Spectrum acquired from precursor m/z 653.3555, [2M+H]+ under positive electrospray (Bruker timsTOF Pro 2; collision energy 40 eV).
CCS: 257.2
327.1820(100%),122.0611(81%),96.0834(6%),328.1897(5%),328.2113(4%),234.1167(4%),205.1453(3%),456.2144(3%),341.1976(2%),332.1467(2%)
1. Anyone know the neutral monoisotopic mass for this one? 326.1743
2. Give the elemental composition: C18H22N4O2
3. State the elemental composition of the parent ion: C36H45N8O4+
4. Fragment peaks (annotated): 327.1820 C18H23N4O2+; 122.0611 C7H8NO+
5. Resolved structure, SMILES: Cc1ccn(C)c1C(=O)NCC1CC(=O)N(C)C1c1ccncc1
